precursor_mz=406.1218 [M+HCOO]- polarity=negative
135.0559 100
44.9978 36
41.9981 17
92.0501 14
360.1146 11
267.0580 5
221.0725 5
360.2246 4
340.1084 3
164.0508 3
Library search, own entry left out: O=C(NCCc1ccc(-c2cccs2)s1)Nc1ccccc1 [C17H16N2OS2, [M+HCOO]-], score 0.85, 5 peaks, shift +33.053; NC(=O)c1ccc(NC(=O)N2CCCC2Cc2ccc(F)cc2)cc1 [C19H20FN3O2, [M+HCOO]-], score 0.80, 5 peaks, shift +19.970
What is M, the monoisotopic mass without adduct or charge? 361.1238
What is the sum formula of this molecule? C18H17F2N3O3
Peak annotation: 135.0559 C7H7N2O-; 92.0501 C6H6N-; 41.9981 CNO-
Informative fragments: 41.9981 = cyanate
What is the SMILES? COc1cc(F)c(C2CNC(=O)C2NC(=O)Nc2ccccc2)c(F)c1
Instrument: Orbitrap ID-X
Which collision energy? NCE 15/20/60 merged
